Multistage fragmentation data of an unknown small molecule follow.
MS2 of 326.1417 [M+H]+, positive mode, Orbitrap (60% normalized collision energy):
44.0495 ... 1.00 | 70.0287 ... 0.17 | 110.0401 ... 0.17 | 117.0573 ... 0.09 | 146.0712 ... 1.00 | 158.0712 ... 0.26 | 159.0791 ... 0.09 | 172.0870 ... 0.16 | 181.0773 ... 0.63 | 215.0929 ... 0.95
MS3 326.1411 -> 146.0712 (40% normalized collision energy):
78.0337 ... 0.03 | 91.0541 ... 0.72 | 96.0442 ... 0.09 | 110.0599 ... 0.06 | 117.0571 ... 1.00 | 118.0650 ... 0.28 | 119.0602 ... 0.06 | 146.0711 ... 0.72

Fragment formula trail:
C17H17FN5O+ -(C9H9FN2O)-> C8H8N3+
Q: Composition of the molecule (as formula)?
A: C17H16FN5O
Q: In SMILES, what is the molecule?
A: O=C(NCCn1ccc(-c2ccccn2)n1)Nc1ccc(F)cc1
